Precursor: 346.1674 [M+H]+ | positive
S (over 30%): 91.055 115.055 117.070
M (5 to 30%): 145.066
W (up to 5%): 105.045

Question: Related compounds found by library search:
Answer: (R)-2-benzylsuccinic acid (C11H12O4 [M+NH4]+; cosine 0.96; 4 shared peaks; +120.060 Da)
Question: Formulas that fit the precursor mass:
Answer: C17H20FN5O2 (+0.1 ppm), C12H23F4N5S (-2.6 ppm), C20H19N5O (+3.4 ppm), C13H28FNO6S (-5.8 ppm), C17H29ClNO2P (-6.7 ppm); 46 CHNOPSFCl formulas within 10 ppm
Question: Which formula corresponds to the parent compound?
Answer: C20H19N5O
Question: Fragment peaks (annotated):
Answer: 145.066 C10H9O+, 117.070 C9H9+, 115.055 C9H7+, 91.055 C7H7+
Question: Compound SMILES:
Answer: O=C(c1cccc2c1CCC2)N1CCn2c(nnc2-c2cccnc2)C1
Question: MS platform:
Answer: Bruker timsTOF Pro 2
Question: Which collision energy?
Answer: 60 eV
Question: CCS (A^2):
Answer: 188.6
